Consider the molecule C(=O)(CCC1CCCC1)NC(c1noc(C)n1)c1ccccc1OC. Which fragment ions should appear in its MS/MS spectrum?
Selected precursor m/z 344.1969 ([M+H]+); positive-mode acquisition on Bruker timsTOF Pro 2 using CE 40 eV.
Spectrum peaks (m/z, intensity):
77.0386(44) = C6H5+
79.0544(71) = C6H7+
107.0495(1000) = C7H7O+
112.0506(42) = C4H6N3O+
131.0608(29)
136.0762(98) = C8H10NO+
161.0719(56) = C9H9N2O+
203.0825(83) = C11H11N2O2+
Collision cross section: 185.3
